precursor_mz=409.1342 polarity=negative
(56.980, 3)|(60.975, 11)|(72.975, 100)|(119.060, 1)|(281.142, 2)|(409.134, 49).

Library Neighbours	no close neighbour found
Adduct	[M-H]-
Candidate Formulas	C22H28Cl2O3 (-0.2 ppm), C21H22N4O3S (+0.5 ppm), C10H25ClF2N8O3S (-3.0 ppm), C17H30O7S2 (-4.4 ppm); 89 CHNOPSFCl formulas within 5 ppm
Formula	C21H22N4O3S
Fragments	72.975 C2HOS-, 56.980 C2HS-
Smiles	N1(C(=O)c2cccc(NC(=O)C3=CSCCO3)c2)CCN(c2ccccn2)CC1
Name	N-{3-[4-(PYRIDIN-2-YL)PIPERAZINE-1-CARBONYL]PHENYL}-5,6-DIHYDRO-1,4-OXATHIINE-2-CARBOXAMIDE
Instrument	Orbitrap ID-X
Collision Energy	merged NCE 20/30/60
